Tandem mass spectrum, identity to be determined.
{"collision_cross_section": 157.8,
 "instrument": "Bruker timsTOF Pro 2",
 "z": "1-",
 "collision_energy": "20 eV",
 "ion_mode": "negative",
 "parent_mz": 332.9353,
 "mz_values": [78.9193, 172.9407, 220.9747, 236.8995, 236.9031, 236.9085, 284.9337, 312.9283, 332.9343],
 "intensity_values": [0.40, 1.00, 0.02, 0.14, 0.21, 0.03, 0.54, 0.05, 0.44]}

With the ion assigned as [M-H]-, the free molecule has mass 332.9353 + 1.0073 = 333.9426.
Elemental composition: C10H8BrFN2O3S, +0.8 ppm, RDBE 7.
Assigned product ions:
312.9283 C10H6BrN2O3S-, loss of hydrogen fluoride (FH)
284.9337 C9H6BrN2O2S-, loss of CHFO
236.9031 C6H3BrFO2S-, loss of C4H4N2O
172.9407 C6H3BrF-, loss of C4H4N2O3S
78.9193 Br-, loss of C10H7FN2O3S; bromide
Possible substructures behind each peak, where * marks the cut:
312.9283 *c1cccc(Br)c1S(=O)(=O)Nc1cc(C)on1
236.9031 *S(=O)(=O)c1c(F)cccc1Br
172.9407 *c1c(F)cccc1Br
Identified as Cc1cc(NS(=O)(=O)c2c(F)cccc2Br)no1 (molecular formula C10H8BrFN2O3S).
